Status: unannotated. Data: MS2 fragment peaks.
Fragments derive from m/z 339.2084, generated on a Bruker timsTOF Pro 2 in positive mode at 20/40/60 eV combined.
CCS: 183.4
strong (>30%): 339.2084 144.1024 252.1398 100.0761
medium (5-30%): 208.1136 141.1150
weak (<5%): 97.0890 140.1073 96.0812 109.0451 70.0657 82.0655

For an [M+H]+ ion, the uncharged species has mass 339.2084 - 1.0073 = 338.2011 Da.
Of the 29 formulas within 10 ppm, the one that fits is C18H27FN2O3 (+1.6 ppm, RDBE 6).
Peak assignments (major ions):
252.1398 C14H19FNO2+, loss of morpholine (C4H9NO)
208.1136 C12H15FNO+, loss of C6H13NO2
144.1024 C7H14NO2+, loss of C11H14FNO
141.1150 C8H15NO+, loss of C10H13FNO2
140.1073 C8H14NO+, loss of C10H14FNO2
100.0761 C5H10NO+, loss of C13H18FNO2; methylene-morpholinium
97.0890 C6H11N+, loss of C12H17FNO3
96.0812 C6H10N+, loss of C12H18FNO3
Substructures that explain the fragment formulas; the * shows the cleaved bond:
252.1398 *CC(O)CN1CCC(Oc2ccc(F)cc2)CC1
208.1136 *CN1CCC(Oc2ccc(F)cc2)CC1
144.1024 *CC(O)CN1CCOCC1
141.1150 *CC(O)CN1CCC(*)CC1
Top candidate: 1-[4-(4-fluorophenoxy)piperidin-1-yl]-3-(morpholin-4-yl)propan-2-ol, C18H27FN2O3, SMILES OC(CN1CCOCC1)CN1CCC(Oc2ccc(F)cc2)CC1
